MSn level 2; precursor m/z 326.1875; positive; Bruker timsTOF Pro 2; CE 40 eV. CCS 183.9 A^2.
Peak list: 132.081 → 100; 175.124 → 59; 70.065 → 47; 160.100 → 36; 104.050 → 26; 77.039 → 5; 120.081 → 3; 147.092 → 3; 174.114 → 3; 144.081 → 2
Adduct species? [M+H]+
Chemical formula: C19H23N3O2
Which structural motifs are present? amide, methoxy, tertiary amine, aniline nitrogen, benzene ring, piperazine
Predicted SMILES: N1(c2ccccc2)CCN(CC(=O)Nc2ccccc2OC)CC1
